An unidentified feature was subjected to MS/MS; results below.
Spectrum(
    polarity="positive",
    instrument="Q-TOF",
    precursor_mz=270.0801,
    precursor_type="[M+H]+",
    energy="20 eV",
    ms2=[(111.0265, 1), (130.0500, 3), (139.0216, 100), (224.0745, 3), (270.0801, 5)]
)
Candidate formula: C12H15NO4S. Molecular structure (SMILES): Cc1cc(C(=O)N2CCOC(C(=O)O)C2)c(C)s1.
